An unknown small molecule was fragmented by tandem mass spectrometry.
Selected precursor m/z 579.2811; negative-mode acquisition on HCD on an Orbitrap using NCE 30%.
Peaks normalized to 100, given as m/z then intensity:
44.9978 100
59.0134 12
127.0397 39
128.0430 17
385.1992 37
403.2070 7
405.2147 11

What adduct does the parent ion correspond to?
[M+HCOO]-
Top-ranked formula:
C29H42O9
Based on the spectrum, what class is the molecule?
Lipids and lipid-like molecules > Steroids and steroid derivatives
Candidate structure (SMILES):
CC1OC(OC2CCC3(C=O)C4CCC5(C)C(C6=CC(=O)OC6)CCC5(O)C4CCC3(O)C2)CC(O)C1O
Source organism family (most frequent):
Brassicaceae
